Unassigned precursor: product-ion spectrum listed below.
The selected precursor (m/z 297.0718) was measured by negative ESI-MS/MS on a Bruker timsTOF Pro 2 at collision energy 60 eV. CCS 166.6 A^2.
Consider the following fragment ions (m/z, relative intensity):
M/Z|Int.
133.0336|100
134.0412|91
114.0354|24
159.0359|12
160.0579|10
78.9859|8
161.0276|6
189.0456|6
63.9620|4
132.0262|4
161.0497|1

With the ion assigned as [M-H]-, the free molecule has mass 297.0718 + 1.0073 = 298.0791.
At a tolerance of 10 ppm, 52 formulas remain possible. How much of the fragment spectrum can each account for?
C13H15FN2O3S +1.1 ppm, 98%
C7H16FN6O2PS +4.6 ppm, 98%
C16H14N2O2S +5.0 ppm, 100%
No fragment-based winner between C13H15FN2O3S and C16H14N2O2S; C13H15FN2O3S is assigned (+1.1 ppm, RDBE 7).
Which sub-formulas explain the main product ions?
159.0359 C9H4FN2-, loss of C4H10O3S
134.0412 C8H5FN-, loss of C5H9NO3S
132.0262 C8H3FN-, loss of C5H11NO3S
114.0354 C8H4N-, loss of C5H10FNO3S
78.9859 CH3O2S-, loss of C12H11FN2O
63.9620 O2S-, loss of C13H14FN2O
Rough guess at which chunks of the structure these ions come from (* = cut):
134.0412 *c1c[nH]c2ccc(F)cc12
132.0262 *c1c[nH]c2ccc(F)cc12
114.0354 *c1ccc2[nH]cc(*)c2c1
78.9859 *S(C)(=O)=O
The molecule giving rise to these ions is CS(=O)(=O)CCCNC(=O)c1c[nH]c2ccc(F)cc12 (C13H15FN2O3S).
